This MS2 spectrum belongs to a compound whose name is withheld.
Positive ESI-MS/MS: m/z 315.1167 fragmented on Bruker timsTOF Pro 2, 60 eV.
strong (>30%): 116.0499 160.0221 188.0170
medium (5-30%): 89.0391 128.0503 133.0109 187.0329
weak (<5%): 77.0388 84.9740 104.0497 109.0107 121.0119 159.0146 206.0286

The [M+H]+ assignment implies a neutral mass of 315.1167 - 1.0073 = 314.1094 Da.
Accurate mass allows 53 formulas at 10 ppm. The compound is C17H18N2O2S (+1.7 ppm, 10 rings plus double bonds).
Major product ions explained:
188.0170 C10H6NOS+, loss of C7H13NO
187.0329 C10H7N2S+, loss of C7H12O2
160.0221 C9H6NS+, loss of C8H13NO2
159.0146 C9H5NS+, loss of C8H14NO2
104.0497 C7H6N+, loss of C10H13NO2S
77.0388 C6H5+, loss of C11H14N2O2S; phenyl
Here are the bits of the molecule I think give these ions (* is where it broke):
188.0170 *C(=O)c1csc(-c2ccccc2)n1
160.0221 *c1csc(-c2ccccc2)n1
159.0146 *c1csc(-c2ccccc2)n1
77.0388 *c1ccccc1
Taken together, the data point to O=C(c1csc(-c2ccccc2)n1)N1CCOC2CCCC21 (C17H18N2O2S).
